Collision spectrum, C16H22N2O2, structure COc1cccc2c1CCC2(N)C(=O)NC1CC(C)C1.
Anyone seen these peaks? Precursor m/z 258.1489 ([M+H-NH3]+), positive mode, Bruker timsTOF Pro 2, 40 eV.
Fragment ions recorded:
91.0550 (22)(C7H7+) 107.0498 (5)(C7H7O+) 115.0548 (100)(C9H7+) 117.0705 (15)(C9H9+) 119.0860 (3)(C9H11+) 131.0502 (4)(C9H7O+) 131.0730 (2)(C9H9N+) 132.0580 (17)(C9H8O+) 145.0656 (63)(C10H9O+) 147.0684 (8)(C9H9NO+) 147.0812 (24)(C10H11O+) 162.0919 (8)(C10H12NO+) 173.0607 (7)(C11H9O2+)
Ion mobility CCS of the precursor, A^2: 163.8
